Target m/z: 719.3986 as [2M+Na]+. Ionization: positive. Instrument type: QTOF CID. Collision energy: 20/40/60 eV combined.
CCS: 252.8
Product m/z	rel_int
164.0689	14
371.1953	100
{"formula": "C19H28N2O4", "groups": "amide, alcohol, methoxy, benzene ring, piperidine", "name": "1-acetyl-3-hydroxy-N-[(4-methoxy-3,5-dimethylphenyl)methyl]-N-methylpiperidine-3-carboxamide", "smiles": "COc1c(C)cc(CN(C)C(=O)C2(O)CCCN(C(C)=O)C2)cc1C"}
